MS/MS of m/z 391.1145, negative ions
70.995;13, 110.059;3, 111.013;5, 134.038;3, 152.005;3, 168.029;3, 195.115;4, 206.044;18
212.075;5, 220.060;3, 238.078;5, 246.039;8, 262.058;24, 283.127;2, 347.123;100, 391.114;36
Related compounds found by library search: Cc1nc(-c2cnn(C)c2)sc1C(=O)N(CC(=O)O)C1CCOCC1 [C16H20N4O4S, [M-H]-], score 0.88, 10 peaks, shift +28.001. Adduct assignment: [M-H]-. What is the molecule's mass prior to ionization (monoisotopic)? 392.1206. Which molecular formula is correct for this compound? C19H21FN2O4S. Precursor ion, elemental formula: C19H20FN2O4S-. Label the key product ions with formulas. 347.123 C18H20FN2O2S-; 246.039 C13H9FNOS-; 238.078 C11H14N2O2S-; 206.044 C11H9FNS-. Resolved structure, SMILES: Cc1nc(Cc2ccc(F)cc2)sc1C(=O)N(CC(=O)O)C1CCOCC1. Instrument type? Bruker timsTOF Pro 2. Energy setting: stepped 20/40/60 eV. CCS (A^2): 204.6.
